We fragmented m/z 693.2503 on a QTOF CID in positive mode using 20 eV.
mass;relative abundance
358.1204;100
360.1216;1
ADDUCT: [2M+Na]+
FORMULA: C16H21N3O3S
RDBE: 8
